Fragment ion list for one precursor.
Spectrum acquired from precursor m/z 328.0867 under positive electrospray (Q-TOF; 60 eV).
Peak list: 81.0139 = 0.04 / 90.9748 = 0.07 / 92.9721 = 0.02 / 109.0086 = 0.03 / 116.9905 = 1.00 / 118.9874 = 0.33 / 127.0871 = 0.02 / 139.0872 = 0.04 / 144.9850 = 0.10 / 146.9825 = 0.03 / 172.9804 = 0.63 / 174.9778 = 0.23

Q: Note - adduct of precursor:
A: [M+H]+
Q: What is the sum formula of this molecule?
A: C14H15ClFN3O3
Q: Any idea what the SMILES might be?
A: CC(C)c1noc(CCNC(=O)c2cc(F)cc(Cl)c2O)n1
